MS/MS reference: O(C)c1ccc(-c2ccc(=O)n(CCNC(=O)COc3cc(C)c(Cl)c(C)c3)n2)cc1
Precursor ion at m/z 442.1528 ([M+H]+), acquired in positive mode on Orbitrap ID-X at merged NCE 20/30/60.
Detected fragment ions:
mz = 44.0496; I = 0.04
mz = 85.0524; I = 0.39
mz = 169.0422; I = 0.20
mz = 174.0923; I = 0.04
mz = 186.0798; I = 0.05
mz = 201.1034; I = 0.04
mz = 203.0819; I = 0.30
mz = 212.0723; I = 0.02
mz = 214.0752; I = 0.05
mz = 229.0977; I = 0.56
mz = 240.0788; I = 1.00
mz = 442.1524; I = 0.43
